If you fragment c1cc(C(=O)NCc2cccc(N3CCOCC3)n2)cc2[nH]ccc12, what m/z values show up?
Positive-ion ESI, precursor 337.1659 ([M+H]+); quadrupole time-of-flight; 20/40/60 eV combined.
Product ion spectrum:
89.0389; I=6
98.0970; I=4
116.0502; I=57 <C8H6N+>
144.0452; I=100 <C9H6NO+>
337.1668; I=48 <C19H21N4O2+>
Collision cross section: 183.4
